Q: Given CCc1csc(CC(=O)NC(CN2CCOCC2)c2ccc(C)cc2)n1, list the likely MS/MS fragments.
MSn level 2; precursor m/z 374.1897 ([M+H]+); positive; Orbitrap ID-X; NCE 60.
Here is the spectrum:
204.1382:378 154.0320:999 134.0963:99 126.0371:470 119.0854:260 117.0698:163 105.0698:91 91.0541:75
